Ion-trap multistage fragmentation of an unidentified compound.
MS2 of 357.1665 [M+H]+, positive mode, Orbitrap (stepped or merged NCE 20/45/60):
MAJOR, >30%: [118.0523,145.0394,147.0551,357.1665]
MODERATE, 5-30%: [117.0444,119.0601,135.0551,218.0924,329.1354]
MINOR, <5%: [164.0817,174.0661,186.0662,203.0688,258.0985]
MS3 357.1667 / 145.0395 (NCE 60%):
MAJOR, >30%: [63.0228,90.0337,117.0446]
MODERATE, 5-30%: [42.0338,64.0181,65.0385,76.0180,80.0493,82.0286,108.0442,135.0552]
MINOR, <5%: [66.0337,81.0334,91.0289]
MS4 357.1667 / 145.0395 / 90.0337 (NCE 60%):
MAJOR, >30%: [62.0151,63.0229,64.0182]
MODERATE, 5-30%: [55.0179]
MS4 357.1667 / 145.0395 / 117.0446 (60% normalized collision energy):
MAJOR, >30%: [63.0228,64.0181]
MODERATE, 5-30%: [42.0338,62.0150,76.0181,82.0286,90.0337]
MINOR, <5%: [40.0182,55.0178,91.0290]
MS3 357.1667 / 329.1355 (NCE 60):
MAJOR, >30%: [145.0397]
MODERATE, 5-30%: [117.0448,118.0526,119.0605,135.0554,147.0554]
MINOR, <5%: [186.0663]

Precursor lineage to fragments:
C17H21N6O3+, minus C9H16N4O2 gives C8H5N2O+, minus C2HNO gives C6H4N+
C17H21N6O3+, minus C9H16N4O2 gives C8H5N2O+, minus CO gives C7H5N2+
C17H21N6O3+, minus C2H4 gives C15H17N6O3+
formula: C17H20N6O3
smiles: CCn1c(C2CC(OC)CN2C(=O)c2ccc3nccn3c2)n[nH]c1=O
